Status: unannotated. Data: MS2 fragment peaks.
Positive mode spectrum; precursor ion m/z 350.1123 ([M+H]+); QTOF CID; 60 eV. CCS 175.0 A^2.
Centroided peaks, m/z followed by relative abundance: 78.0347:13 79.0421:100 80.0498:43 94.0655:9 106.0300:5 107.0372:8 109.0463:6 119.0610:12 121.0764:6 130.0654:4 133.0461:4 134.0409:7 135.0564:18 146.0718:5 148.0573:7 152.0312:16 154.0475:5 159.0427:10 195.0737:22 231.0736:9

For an [M+H]+ ion, the uncharged species has mass 350.1123 - 1.0073 = 349.1050 Da.
Formula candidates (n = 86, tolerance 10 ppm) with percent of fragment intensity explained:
C14H15F4N3O3 +0.2 ppm, 100%
C13H16N7O3P -0.6 ppm, 100%
C12H12FN9O3 +0.9 ppm, 100%
C10H14F3N9S +1.5 ppm, 100%
C17H14F3N3O2 +3.5 ppm, 100%
C14H15F4N3O3 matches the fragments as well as C17H14F3N3O2; still, the formula is C17H14F3N3O2 (+3.5 ppm, RDBE 11).
Consistent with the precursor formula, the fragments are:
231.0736 C10H10F3N2O+, loss of C7H5NO
159.0427 C8H6F3+, loss of C9H9N3O2
146.0718 C8H8N3+, loss of C9H7F3O2
130.0654 C9H8N+, loss of C8H7F3N2O2
121.0764 C7H9N2+, loss of C10H6F3NO2
80.0498 C5H6N+, loss of C12H9F3N2O2
79.0421 C5H5N+, loss of C12H10F3N2O2
Identified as FC(F)(F)c1ccccc1C1C(=O)NCCN1C(=O)c1ccncc1 (molecular formula C17H14F3N3O2).
